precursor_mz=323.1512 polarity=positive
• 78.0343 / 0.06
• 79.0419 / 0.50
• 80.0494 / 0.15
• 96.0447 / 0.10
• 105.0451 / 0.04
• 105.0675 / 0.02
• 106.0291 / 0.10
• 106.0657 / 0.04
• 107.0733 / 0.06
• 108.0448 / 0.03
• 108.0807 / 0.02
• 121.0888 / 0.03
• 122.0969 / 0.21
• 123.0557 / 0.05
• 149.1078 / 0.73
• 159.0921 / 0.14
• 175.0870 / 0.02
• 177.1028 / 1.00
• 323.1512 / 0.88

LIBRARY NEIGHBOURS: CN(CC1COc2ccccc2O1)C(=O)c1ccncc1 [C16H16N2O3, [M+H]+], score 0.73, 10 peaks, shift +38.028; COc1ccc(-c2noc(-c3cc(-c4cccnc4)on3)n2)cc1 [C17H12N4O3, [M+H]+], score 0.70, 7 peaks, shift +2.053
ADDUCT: [M+H]+
FORMULA: C18H18N4O2
FRAGMENTS: 177.1028 C10H13N2O+, 159.0921 C10H11N2+, 149.1078 C9H13N2+, 106.0291 C6H4NO+, 96.0447 C5H6NO+, 80.0494 C5H6N+, 79.0419 C5H5N+, 78.0343 C5H4N+
SMILES: CC(C)C(NC(=O)c1ccncc1)c1nc(-c2ccccc2)no1
INSTRUMENT: Bruker timsTOF Pro 2
COLLISION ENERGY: stepped 20/40/60 eV
CCS: 191.1
